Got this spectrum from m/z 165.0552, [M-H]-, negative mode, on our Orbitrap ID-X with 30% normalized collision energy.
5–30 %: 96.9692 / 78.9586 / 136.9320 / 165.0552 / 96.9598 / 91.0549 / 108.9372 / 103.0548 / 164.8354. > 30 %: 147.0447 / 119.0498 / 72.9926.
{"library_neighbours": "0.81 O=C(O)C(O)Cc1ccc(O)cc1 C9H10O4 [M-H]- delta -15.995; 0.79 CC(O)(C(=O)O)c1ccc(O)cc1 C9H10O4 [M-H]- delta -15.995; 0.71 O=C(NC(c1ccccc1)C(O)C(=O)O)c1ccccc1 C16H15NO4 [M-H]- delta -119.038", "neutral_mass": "166.0630", "formula": "C9H10O3", "fragments": "147.0447 C9H7O2-; 119.0498 C8H7O-; 72.9926 C2HO3-", "class": "Phenylpropanoids and polyketides / Phenylpropanoic acids", "smiles": "O=C(O)C(O)Cc1ccccc1", "name": "DL-3-Phenyllactic acid", "reported_from": "Grosmannia huntii, Grosmannia crassivaginata"}
